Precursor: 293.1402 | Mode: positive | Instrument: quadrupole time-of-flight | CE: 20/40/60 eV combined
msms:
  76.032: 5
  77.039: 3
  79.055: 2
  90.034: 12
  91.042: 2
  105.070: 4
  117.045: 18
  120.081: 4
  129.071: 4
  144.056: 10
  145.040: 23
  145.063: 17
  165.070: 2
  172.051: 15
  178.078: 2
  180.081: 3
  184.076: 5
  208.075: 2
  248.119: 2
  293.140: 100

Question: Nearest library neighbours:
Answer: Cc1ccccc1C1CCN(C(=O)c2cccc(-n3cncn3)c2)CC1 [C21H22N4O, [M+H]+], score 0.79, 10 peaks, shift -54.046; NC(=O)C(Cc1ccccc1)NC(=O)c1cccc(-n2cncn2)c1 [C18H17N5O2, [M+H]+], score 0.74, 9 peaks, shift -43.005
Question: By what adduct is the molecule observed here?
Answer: [M+H]+
Question: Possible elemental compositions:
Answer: C17H16N4O (+1.8 ppm), C17H24S2 (+3.4 ppm), C11H21ClN4O3 (+9.3 ppm); 25 CHNOPSFCl formulas within 10 ppm
Question: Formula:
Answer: C17H16N4O
Question: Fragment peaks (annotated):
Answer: 180.081 C13H10N+, 172.051 C9H6N3O+, 144.056 C8H6N3+, 120.081 C8H10N+, 105.070 C8H9+, 90.034 C6H4N+, 77.039 C6H5+, 76.032 C6H4+
Question: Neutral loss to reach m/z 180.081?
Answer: C4H7N3O
Question: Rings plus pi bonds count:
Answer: 12
Question: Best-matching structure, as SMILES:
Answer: c1cc(C(=O)Nc2cc(C)ccc2C)cc(-n2cncn2)c1
Question: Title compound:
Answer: N-(2,5-dimethylphenyl)-3-(1H-1,2,4-triazol-1-yl)benzamide
